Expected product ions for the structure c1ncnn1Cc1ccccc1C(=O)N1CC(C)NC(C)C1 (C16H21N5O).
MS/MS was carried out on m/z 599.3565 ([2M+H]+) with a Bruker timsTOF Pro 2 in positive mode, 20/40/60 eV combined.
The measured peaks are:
strong [30-100%]: 186.067 [C10H8N3O+]	231.151 [C14H19N2O+]	300.182 [C16H22N5O+]. medium [5-30%]: 119.049 [C8H7O+]. weak [0-5%]: 112.100 [C6H12N2+]	148.075 [C9H10NO+]	159.055	213.140 [C14H17N2+].
Ion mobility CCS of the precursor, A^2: 241.3
